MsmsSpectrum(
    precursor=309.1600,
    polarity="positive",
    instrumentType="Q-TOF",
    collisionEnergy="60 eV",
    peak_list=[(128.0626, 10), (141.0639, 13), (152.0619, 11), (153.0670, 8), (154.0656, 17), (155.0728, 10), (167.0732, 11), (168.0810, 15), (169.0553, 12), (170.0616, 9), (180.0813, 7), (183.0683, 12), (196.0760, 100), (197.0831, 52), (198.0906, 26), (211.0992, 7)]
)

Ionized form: [M+H]+. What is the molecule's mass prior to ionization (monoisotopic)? 308.1525. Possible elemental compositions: C19H20N2O2 (+0.8 ppm), C16H24ClF3 (+2.8 ppm), C16H21FN2O3 (-2.9 ppm), C17H25O3P (-4.6 ppm), C15H16N8 (+9.5 ppm); 26 CHNOPSFCl formulas within 10 ppm. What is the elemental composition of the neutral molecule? C19H20N2O2. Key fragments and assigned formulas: 198.0906 C13H12NO+, 197.0831 C13H11NO+, 196.0760 C13H10NO+, 183.0683 C12H9NO+, 168.0810 C12H10N+, 167.0732 C12H9N+, 154.0656 C11H8N+, 152.0619 C12H8+. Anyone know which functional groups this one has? amide, benzene ring, pyridine. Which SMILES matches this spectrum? C(CNC(=O)c1cncc(-c2ccc3c(c2)CCO3)c1)C1CC1. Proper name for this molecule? N-(2-cyclopropylethyl)-5-(2,3-dihydro-1-benzofuran-5-yl)pyridine-3-carboxamide.
